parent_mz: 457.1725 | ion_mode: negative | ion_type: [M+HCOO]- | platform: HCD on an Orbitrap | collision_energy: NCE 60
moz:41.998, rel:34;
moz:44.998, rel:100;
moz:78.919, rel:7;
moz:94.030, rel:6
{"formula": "C21H24N4O5", "fragments": "94.030 C5H4NO-, 41.998 CNO-", "smiles": "CCC(C)NC(=O)Cn1cccc(-c2nc(-c3ccc(OC)c(OC)c3)no2)c1=O", "name": "N-(BUTAN-2-YL)-2-{3-[3-(3,4-DIMETHOXYPHENYL)-1,2,4-OXADIAZOL-5-YL]-2-OXO-1,2-DIHYDROPYRIDIN-1-YL}ACETAMIDE"}
